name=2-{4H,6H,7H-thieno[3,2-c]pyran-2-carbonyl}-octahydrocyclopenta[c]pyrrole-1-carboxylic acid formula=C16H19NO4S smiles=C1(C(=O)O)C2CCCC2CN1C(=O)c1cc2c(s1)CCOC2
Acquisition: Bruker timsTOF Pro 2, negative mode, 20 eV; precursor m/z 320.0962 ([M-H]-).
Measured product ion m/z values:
136.076:29 [C8H10NO-] 139.022:210 [C7H7OS-] 246.096:289 [C14H16NOS-] 276.107:999 [C15H18NO2S-] 320.098:867 [C16H18NO4S-]
Ion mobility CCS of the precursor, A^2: 180.6
